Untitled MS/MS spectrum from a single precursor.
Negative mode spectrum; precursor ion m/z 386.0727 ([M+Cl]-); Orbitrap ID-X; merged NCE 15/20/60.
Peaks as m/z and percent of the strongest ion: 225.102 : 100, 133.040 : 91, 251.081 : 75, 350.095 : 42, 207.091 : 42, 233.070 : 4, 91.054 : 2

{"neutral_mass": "351.1041", "precursor_ion": "C19H17ClN3O2S-", "fragments": "350.095 C19H16N3O2S-, 251.081 C15H11N2O2-, 233.070 C15H9N2O-, 225.102 C14H13N2O-, 133.040 C7H5N2O-", "neutral_losses": "ClH (hydrogen chloride) to 350.095", "formula": "C19H17N3O2S", "rdbe": "13", "groups": "amide, urea, benzene ring, thiophene", "smiles": "Cc1ccccc1C(=O)Nc1ccccc1NC(=O)Nc1cccs1"}
